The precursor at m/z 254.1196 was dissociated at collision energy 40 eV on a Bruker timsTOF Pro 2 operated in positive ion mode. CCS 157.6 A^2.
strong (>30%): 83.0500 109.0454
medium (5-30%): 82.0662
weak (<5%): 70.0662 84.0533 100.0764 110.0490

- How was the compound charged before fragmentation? [M+H]+
- What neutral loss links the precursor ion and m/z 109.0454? C6H11NO3
- What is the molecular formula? C13H16FNO3
- Functional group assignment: amide, alcohol, benzene ring, aryl fluoride
- Identity: 2-(3-fluorophenyl)-N-[(3-hydroxyoxolan-3-yl)methyl]acetamide
- In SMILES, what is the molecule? O=C(Cc1cccc(F)c1)NCC1(O)CCOC1
